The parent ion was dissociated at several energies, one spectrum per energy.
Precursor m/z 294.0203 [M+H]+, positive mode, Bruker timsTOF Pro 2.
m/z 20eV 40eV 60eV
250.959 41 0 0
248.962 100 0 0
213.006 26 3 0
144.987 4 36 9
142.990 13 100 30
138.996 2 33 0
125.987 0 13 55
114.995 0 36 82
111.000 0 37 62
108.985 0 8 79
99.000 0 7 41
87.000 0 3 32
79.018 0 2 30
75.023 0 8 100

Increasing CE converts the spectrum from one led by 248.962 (C8H6ClO5S+) to one led by 75.023 (C6H3+).
Which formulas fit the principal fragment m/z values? 248.962 C8H6ClO5S+; 138.996 C7H4ClO+; 111.000 C6H4Cl+; 108.985 C6H2Cl+; 99.000 C5H4Cl+; 75.023 C6H3+. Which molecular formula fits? C10H12ClNO5S. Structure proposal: O(CC(=O)O)c1ccc(S(=O)(=O)NCC)cc1Cl.
